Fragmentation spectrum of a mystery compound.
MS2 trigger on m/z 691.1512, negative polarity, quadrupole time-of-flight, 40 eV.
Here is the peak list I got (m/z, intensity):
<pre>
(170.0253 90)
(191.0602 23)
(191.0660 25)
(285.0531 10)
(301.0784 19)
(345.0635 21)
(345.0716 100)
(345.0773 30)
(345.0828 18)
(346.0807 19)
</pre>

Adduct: [2M-H]-
Formula: C17H15FN2O3S
Rdbe: 11
Groups: carboxylic acid, amide, benzene ring, indole, thiophene, aryl fluoride
Smiles: O=C(O)CC(NC(=O)Cc1c[nH]c2ccc(F)cc12)c1cccs1
Name: 3-[2-(5-fluoro-1H-indol-3-yl)acetamido]-3-(thiophen-2-yl)propanoic acid
